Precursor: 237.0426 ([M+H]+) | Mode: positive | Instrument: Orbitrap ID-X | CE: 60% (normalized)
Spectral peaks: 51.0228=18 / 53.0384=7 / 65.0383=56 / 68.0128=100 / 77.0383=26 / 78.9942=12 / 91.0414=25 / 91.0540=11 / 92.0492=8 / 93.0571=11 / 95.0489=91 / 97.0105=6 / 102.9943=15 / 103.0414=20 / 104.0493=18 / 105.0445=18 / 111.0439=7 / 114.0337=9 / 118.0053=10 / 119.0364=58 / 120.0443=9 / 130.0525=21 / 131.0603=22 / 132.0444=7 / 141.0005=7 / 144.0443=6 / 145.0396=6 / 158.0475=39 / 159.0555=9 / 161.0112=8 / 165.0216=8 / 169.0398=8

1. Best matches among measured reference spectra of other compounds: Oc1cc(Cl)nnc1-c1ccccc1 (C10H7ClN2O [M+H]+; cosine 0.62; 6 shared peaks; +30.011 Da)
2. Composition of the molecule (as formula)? C11H9ClN2O2
3. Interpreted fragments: 169.0398 C10H5N2O+; 161.0112 C5H6ClN2O2+; 159.0555 C9H7N2O+; 158.0475 C9H6N2O+; 77.0383 C6H5+
4. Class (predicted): Diazines / Pyridazines and derivatives
5. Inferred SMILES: COc1cc(Cl)nn(-c2ccccc2)c1=O
